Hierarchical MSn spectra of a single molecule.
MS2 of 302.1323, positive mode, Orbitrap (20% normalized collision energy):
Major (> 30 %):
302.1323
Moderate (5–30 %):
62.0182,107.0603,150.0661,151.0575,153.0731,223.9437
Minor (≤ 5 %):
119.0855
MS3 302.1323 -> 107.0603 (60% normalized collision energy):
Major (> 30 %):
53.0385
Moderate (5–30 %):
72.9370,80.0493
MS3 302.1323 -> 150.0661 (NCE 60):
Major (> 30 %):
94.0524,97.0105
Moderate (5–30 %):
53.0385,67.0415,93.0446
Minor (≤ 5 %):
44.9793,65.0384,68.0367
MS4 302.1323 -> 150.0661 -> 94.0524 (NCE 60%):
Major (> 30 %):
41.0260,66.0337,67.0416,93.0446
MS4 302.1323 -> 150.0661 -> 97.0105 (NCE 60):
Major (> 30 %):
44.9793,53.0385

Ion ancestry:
C16H20N3OS+ -(C10H13NOS)-> C6H7N2+
C16H20N3OS+ -(C9H12S)-> C7H8N3O+ -(C2H2NO)-> C5H6N2+
adduct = [M+H]+
formula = C16H19N3OS
smiles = O=C(NCCc1cncnc1)C1(c2cccs2)CCCC1
